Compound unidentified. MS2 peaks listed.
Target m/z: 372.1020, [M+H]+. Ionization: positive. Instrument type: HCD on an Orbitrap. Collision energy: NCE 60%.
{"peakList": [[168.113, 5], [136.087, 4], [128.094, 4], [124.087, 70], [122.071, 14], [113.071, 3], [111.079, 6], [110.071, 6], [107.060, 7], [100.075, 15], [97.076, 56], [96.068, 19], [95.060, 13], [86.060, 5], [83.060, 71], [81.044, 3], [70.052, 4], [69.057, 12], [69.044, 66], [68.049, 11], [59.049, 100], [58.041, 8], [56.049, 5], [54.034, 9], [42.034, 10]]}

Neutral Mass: 371.0951
Precursor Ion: C15H19FN3O5S+
Fragments: 124.087 C6H10N3+, 97.076 C5H9N2+, 59.049 C3H7O+
Formula: C15H18FN3O5S
Rdbe: 8
Groups: carboxylic acid; methoxy; aniline nitrogen; sulfonamide; benzene ring; pyrazole; aryl fluoride
Smiles: COCCn1nc(C)c(NS(=O)(=O)c2ccc(C(=O)O)c(F)c2)c1C
